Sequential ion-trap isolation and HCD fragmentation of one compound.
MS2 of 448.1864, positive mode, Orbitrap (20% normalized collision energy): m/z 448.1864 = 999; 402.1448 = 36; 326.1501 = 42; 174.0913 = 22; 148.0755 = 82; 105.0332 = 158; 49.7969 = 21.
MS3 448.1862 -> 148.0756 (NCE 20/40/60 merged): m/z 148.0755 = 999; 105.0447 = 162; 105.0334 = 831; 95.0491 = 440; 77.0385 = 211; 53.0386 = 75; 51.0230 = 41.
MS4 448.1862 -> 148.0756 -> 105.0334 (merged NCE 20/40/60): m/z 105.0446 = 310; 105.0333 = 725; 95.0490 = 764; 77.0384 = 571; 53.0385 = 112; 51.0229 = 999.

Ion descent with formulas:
C25H26N3O5+ -(C16H16N2O4)-> C9H10NO+ -(C2H5N)-> C7H5O+
Selected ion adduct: [M+H]+. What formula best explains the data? C25H25N3O5. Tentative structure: CCOC(=O)c1ccc(N2CCN(C(=O)c3ccccc3)CC2)c(NC(=O)c2ccco2)c1.
